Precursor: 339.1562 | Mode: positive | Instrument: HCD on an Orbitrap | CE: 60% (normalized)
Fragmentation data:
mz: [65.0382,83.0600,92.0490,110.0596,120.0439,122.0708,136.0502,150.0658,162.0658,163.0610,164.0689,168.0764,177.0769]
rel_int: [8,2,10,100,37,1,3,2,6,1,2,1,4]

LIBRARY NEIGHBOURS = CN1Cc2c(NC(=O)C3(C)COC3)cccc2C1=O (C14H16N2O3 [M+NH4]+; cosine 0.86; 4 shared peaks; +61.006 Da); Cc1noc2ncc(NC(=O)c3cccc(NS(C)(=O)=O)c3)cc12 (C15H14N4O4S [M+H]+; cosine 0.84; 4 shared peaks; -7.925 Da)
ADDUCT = [M+H]+
CANDIDATE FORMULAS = C17H18N6O2 (-0.6 ppm), C19H21F3O2 (-1.3 ppm), C14H24F2N2O3S (+4.0 ppm); 27 CHNOPSFCl formulas within 5 ppm
FORMULA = C17H18N6O2
SMILES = Cc1noc2ncnc(N3CCN(C(=O)Cc4ccccn4)CC3)c12
